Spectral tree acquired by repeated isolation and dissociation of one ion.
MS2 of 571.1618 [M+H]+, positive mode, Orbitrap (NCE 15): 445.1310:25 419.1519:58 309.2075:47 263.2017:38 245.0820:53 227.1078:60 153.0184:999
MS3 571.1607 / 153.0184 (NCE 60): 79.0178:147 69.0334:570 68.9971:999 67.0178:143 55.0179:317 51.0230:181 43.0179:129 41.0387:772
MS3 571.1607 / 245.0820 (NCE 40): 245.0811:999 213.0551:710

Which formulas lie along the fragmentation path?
C32H27O10+, minus C25H22O6 gives C7H5O4+
C32H27O10+, minus C18H14O6 gives C14H13O4+
Provide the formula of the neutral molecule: C32H26O10. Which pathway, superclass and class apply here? Shikimates and Phenylpropanoids; Flavonoids; Flavanones. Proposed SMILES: COc1ccc(C2Oc3cc(O)cc(O)c3C(=O)C2C2C(=O)c3c(O)cc(O)cc3OC2c2ccc(OC)cc2)cc1. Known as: (-)-CHAMAEJASMENIN B.
